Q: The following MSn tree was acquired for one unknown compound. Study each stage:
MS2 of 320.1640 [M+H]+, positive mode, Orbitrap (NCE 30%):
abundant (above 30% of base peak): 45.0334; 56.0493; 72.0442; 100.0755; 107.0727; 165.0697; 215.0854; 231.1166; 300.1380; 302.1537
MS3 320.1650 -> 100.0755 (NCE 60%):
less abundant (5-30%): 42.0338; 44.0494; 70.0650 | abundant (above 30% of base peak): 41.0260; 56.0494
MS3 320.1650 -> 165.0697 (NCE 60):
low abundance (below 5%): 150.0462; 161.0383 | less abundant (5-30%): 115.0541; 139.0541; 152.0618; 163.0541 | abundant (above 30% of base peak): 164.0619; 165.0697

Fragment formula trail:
C21H22NO2+ -(C16H12O)-> C5H10NO+
C21H22NO2+ -(C8H13NO2)-> C13H9+
{"formula": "C21H21NO2", "smiles": "C1CN(CC#CCC2(O)c3ccccc3-c3ccccc32)CCO1"}
